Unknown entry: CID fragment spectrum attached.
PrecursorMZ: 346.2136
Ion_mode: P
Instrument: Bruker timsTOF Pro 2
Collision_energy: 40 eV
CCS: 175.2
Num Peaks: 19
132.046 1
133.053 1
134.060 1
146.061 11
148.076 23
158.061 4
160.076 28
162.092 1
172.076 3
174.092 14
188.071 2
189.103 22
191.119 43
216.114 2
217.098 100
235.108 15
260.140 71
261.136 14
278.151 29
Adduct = [M+H]+
Precursor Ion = C19H28N3O3+
Formula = C19H27N3O3
Groups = urea, pyridine, piperidine
Smiles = O=C(NCCOC1CCCC1)N1CC2CC(C1)c1cccc(=O)n1C2
